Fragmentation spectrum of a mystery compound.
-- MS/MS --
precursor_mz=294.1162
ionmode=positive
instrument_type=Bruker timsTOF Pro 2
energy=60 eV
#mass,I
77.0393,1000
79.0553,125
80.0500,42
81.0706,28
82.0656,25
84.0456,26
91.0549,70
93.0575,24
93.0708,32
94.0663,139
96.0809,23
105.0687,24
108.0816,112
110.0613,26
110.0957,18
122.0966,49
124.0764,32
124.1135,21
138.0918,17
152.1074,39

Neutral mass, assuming [M+H-H2O]+: 294.1162 + 17.0033 = 311.1195 Da.
Of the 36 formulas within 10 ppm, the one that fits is C15H21NO4S (+1.2 ppm, RDBE 6).
Diagnostic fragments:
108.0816 C7H10N+, loss of C8H10O3S
94.0663 C6H8N+, loss of C9H12O3S
91.0549 C7H7+, loss of C8H13NO3S
79.0553 C6H7+, loss of C9H13NO3S
77.0393 C6H5+, loss of C9H15NO3S; phenyl
Substructure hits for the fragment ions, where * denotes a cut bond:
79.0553 *c1ccccc1
77.0393 *c1ccccc1
These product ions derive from O=S(=O)(c1ccccc1)N1CCOCC1C1CCCC1O, molecular formula C15H21NO4S.
